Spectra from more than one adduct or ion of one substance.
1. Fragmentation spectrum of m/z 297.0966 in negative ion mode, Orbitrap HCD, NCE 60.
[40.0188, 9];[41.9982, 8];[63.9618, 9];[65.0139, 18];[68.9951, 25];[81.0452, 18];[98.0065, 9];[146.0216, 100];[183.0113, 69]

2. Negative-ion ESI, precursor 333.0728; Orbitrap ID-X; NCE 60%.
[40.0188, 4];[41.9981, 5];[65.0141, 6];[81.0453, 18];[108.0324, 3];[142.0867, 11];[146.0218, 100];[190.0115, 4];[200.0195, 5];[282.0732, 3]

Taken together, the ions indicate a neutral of 298.1039 from 297.0966 as [M-H]-; 298.1034 from 333.0728 as [M+Cl]-.
Neutral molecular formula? C13H13F3N4O
Which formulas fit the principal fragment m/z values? from the [M+Cl]- precursor, 146.0218 C6H3F3N-, 81.0453 C4H5N2-, 65.0141 C3HN2-, 41.9981 CNO-, 40.0188 C2H2N-
Identify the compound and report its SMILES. Cc1cc(C(=O)NC(C)c2ccc(C(F)(F)F)nc2)n[nH]1
